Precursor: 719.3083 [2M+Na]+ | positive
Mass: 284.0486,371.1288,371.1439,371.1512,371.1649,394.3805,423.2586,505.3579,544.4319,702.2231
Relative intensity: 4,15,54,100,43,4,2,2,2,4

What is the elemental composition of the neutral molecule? C20H20N4O2
MS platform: Bruker timsTOF Pro 2
Collision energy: 20 eV
Collision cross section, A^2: 273.1
